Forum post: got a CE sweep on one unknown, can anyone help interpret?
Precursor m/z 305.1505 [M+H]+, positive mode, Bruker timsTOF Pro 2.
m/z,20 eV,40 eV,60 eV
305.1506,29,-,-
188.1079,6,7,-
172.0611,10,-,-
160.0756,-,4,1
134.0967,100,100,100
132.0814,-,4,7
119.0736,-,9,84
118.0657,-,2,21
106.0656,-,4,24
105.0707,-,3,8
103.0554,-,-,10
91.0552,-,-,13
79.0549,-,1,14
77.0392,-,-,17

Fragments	134.0967 C9H12N+, 119.0736 C8H9N+, 118.0657 C8H8N+, 106.0656 C7H8N+, 103.0554 C8H7+, 91.0552 C7H7+, 79.0549 C6H7+, 77.0392 C6H5+
Formula	C16H20N2O4
Smiles	C(=O)(NCC(=O)OC)C1CC(=O)N(c2ccc(CC)cc2)C1
